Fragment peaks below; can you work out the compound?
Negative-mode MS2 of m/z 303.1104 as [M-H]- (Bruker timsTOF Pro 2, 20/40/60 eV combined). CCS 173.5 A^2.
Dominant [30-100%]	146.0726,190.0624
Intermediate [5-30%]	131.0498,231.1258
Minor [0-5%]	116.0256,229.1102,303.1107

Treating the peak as [M-H]- leaves a neutral of 303.1104 + 1.0073 = 304.1177 Da.
Mass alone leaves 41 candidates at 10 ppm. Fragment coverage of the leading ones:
C14H16N4O4 +1.7 ppm, 100%
C12H18F2N4OS +2.4 ppm, 99%
C12H21N2O5P -3.7 ppm, 100%
Tied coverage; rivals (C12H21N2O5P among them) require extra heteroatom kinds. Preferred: C14H16N4O4, +1.7 ppm, RDBE 9.
Main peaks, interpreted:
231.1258 C12H15N4O-, loss of C2O3
146.0726 C8H8N3-, loss of C6H7NO4
Fragment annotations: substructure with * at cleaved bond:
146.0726 *c1cc(C)nc2c1cnn2C
Confirmed: Cc1cc(C(=O)N2CCOCC2C(=O)O)c2cnn(C)c2n1 (C14H16N4O4).
